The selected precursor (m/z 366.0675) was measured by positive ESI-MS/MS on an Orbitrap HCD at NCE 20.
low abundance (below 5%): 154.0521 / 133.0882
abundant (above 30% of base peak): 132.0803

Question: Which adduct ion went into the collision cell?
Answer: [M+H]+
Question: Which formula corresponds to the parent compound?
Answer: C16H16ClN3O3S
Question: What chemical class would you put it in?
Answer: Benzenesulfonamides
Question: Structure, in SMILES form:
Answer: CC1Cc2ccccc2N1NC(=O)c1ccc(Cl)c(S(N)(=O)=O)c1
Question: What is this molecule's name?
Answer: Indapamide
